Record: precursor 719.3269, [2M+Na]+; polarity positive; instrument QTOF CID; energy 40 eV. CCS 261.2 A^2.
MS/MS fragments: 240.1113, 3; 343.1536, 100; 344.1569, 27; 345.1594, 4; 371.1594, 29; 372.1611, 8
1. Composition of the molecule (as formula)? C19H20N6O
2. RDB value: 13
3. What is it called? 1-(4-methyl-1,2,3,4-tetrahydroquinoxalin-1-yl)-2-(5-phenyl-2H-1,2,3,4-tetrazol-2-yl)propan-1-one
4. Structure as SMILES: CC(C(=O)N1CCN(C)c2ccccc21)n1nnc(-c2ccccc2)n1
